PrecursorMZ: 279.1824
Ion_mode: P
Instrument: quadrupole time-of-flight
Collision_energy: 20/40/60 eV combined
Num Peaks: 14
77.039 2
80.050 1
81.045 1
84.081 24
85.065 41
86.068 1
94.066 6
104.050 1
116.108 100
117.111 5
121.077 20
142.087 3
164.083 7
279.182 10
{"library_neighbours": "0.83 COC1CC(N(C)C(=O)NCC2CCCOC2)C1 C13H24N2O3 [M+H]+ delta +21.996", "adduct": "[M+H]+", "formula": "C14H22N4O2", "rdbe": "6", "smiles": "COC1CC(N(C)C(=O)NC2CCc3[nH]ncc3C2)C1", "name": "3-methyl-3-[(1s,3s)-3-methoxycyclobutyl]-1-(4,5,6,7-tetrahydro-1H-indazol-5-yl)urea"}
